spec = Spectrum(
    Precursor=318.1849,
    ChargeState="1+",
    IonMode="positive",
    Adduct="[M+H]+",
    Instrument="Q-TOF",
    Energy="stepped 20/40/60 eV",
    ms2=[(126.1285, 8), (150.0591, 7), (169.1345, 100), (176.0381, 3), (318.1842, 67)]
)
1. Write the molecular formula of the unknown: C14H27N3O3S
2. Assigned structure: C(CC1CCN(C)CC1)NC(=O)N1CCC(S(C)(=O)=O)C1
